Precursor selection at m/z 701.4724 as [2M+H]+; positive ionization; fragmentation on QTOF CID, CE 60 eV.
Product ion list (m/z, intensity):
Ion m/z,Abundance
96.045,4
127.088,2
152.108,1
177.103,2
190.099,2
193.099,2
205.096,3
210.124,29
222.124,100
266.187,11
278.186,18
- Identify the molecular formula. C18H30N4O3
- Identify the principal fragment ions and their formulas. 278.186 C15H24N3O2+, 266.187 C14H24N3O2+, 222.124 C11H16N3O2+, 210.124 C10H16N3O2+, 205.096 C11H13N2O2+, 96.045 C5H6NO+
- Equivalents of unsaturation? 6
- functional_groups: amide, lactam, methoxy, pyrazole
- Compound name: N-{[(2R,3S)-1-tert-butyl-2-[1-(2-methoxyethyl)-1H-pyrazol-4-yl]-5-oxopyrrolidin-3-yl]methyl}propanamide
- Molecular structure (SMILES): n1cc(C2C(CNC(=O)CC)CC(=O)N2C(C)(C)C)cn1CCOC
